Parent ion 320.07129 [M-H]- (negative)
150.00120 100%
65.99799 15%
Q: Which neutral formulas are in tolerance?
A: C14H15N3O4S (+0.7 ppm), C13H13FN5O2P (-1.6 ppm), C11H16FN3O5S (-2.8 ppm), C19H12FNO3 (-4.8 ppm); 41 CHNOPSFCl formulas within 5 ppm
Q: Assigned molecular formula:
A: C14H15N3O4S
Q: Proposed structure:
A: O=C(c1cc(-c2cccs2)on1)N1CCC(O)(C(N)=O)CC1
Q: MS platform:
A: Orbitrap ID-X
Q: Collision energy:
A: NCE 30%
